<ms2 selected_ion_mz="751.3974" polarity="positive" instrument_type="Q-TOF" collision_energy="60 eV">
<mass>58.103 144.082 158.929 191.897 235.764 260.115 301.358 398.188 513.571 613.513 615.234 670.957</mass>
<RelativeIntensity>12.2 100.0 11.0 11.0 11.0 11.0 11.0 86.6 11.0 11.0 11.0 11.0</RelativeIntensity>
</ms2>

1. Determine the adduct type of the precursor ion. [2M+H]+
2. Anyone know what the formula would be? C23H25N3O2
3. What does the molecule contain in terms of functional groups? amide, lactam, benzene ring, indole
4. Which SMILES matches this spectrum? Cc1ccc(CN2CCC(NC(=O)Cc3c[nH]c4c(C)cccc34)C2=O)cc1
